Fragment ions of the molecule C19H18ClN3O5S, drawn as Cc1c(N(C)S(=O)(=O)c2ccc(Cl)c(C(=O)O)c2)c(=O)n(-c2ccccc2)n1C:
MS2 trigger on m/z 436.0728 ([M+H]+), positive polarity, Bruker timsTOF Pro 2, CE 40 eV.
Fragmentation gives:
m/z|norm. int.|assignment
83.060|33|C4H7N2+
96.068|65|
98.084|25|
123.056|89|C6H7N2O+
216.114|100|C12H14N3O+
217.121|55|
Collision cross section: 190.0
